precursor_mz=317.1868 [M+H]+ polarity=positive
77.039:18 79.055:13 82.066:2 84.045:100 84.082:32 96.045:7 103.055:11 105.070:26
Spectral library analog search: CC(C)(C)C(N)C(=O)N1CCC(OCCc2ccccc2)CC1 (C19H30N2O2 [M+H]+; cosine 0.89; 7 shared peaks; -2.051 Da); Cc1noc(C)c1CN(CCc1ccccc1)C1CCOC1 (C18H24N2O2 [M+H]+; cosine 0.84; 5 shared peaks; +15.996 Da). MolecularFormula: C18H24N2O3. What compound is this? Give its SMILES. O=C1CCC(C(=O)N2CCC(OCCc3ccccc3)CC2)N1. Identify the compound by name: (5R)-5-[4-(2-phenylethoxy)piperidine-1-carbonyl]pyrrolidin-2-one. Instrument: Bruker timsTOF Pro 2. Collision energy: 60 eV. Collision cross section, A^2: 170.5.
